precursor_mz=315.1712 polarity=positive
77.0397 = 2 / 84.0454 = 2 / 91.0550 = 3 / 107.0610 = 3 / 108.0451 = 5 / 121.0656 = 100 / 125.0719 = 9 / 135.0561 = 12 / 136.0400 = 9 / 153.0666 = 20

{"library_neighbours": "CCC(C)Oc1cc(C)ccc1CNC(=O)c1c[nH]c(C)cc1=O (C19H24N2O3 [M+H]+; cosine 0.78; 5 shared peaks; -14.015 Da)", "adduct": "[M+H]+", "neutral_mass": "314.1630", "candidate_formulas": "C15H23FN2O4 (-0.8 ppm), C18H22N2O3 (+2.8 ppm), C13H23ClN6O (+5.5 ppm); 35 CHNOPSFCl formulas within 10 ppm", "formula": "C18H22N2O3", "fragments": "153.0666 C7H9N2O2+; 136.0400 C7H6NO2+; 135.0561 C7H7N2O+; 125.0719 C6H9N2O+; 121.0656 C8H9O+", "diagnostic_ions": "121.0656 = methoxybenzyl; 91.0550 = benzyl/tropylium; 77.0397 = phenyl", "smiles": "c1(C)cc(C(=O)NC(C)CCc2ccc(OC)cc2)cc(O)n1", "instrument": "Bruker timsTOF Pro 2", "collision_energy": "40 eV", "ccs": "170.9"}
